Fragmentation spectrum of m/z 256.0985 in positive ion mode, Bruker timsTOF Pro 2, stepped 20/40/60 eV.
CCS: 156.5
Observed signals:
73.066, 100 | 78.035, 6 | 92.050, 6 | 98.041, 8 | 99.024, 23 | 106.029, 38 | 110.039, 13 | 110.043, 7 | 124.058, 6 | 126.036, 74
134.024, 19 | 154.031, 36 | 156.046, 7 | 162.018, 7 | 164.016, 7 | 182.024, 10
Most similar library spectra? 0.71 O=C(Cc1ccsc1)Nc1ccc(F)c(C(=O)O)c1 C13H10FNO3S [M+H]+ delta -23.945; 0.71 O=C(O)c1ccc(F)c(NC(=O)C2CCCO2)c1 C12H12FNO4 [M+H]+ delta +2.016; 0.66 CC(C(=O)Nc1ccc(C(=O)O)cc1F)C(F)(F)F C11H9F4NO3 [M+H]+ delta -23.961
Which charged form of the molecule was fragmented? [M+H]+
What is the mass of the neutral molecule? 255.0907
Formula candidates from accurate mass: C12H14FNO4 (+2.1 ppm), C8H19ClN3O2P (+3.5 ppm), C10H19F2NS2 (-5.8 ppm), C13H15F2NS (+7.4 ppm); 18 CHNOPSFCl formulas within 10 ppm
Formula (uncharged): C12H14FNO4
Top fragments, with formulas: 182.024 C8H5FNO3+, 154.031 C7H5FNO2+, 126.036 C6H5FNO+, 110.039 C6H5FN+, 73.066 C4H9O+
Structure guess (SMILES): CCC(OC)C(=O)Nc1ccc(C(=O)O)cc1F
Which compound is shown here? 3-fluoro-4-(2-methoxybutanamido)benzoic acid
